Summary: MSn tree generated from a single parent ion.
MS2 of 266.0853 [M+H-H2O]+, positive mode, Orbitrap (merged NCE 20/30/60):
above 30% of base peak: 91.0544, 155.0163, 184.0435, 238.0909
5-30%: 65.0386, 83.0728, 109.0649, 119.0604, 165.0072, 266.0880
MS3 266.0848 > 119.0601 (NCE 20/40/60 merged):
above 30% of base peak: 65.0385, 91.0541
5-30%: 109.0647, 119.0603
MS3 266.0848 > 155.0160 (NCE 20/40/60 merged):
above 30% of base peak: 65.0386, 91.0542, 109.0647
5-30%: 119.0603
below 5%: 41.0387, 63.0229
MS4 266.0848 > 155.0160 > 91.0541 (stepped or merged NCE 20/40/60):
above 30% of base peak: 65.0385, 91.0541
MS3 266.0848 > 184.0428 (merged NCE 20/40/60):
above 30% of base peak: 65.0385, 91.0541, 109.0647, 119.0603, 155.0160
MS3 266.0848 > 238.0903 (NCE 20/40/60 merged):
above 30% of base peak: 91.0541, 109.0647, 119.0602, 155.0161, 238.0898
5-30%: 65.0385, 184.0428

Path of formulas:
C13H16NO3S+ -(C6H9NO)-> C7H7O2S+ -(O2S)-> C7H7+
C13H16NO3S+ -(C5H6O)-> C8H10NO2S+
C13H16NO3S+ -(CO)-> C12H16NO2S+
Suggest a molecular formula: C13H17NO4S
Please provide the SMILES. Cc1ccc(S(=O)(=O)N2CCCC(C(=O)O)C2)cc1
